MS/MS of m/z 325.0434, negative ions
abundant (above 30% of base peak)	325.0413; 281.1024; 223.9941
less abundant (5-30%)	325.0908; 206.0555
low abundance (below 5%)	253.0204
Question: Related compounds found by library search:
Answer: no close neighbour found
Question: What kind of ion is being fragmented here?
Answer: [M-H]-
Question: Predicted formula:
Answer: C12H14N4O3S2
Question: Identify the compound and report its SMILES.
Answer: CCOC(=O)N1CCc2c(sc3[nH]c(=S)n(N)c(=O)c23)C1
Question: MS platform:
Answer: Orbitrap ID-X
Question: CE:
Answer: NCE 20%
